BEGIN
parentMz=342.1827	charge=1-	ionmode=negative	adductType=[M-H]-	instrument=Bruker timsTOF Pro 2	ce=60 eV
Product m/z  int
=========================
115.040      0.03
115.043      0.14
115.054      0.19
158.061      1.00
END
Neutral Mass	343.1896
Candidate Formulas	C19H25N3O3 (+1.1 ppm), C11H29N5O5S (+3.0 ppm), C12H30N3O6P (+8.0 ppm); 38 CHNOPSFCl formulas within 10 ppm
Formula	C19H25N3O3
Groups	amide, benzene ring, pyridine
Smiles	C(CCC(=O)N(CC)CC)NC(=O)Cc1cc2ccccc2c(=O)[nH]1
Name	N,N-diethyl-4-[2-(1-oxo-1,2-dihydroisoquinolin-3-yl)acetamido]butanamide
